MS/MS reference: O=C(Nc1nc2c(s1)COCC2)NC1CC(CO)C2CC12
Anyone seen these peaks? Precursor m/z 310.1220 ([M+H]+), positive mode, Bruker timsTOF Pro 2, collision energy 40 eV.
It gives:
183.023	100
157.044	81
127.033	79
153.012	62
93.070	44
91.054	18
77.038	15
137.060	15
111.081	14
128.108	9
185.020	8
67.054	8
129.028	5
194.117	5
159.040	5
CCS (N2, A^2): 176.2
